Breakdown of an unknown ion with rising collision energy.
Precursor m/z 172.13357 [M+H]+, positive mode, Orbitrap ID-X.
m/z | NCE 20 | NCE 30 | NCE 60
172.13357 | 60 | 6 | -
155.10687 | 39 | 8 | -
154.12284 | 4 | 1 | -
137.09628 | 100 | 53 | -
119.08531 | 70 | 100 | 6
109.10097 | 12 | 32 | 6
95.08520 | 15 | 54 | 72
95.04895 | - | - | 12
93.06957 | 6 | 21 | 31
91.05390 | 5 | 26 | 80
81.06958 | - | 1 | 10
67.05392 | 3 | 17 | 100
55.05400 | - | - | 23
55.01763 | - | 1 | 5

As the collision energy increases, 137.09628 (C9H13O+) gives way to 67.05392 (C5H7+) as the dominant ion.
fragments: 155.10687 C9H15O2+, 137.09628 C9H13O+, 119.08531 C9H11+, 109.10097 C8H13+, 95.08520 C7H11+, 95.04895 C6H7O+, 93.06957 C7H9+, 91.05390 C7H7+
formula: C9H17NO2
smiles: NC1CCCCC1CCC(=O)O
name: 3-(2-aminocyclohexyl)propanoic acid
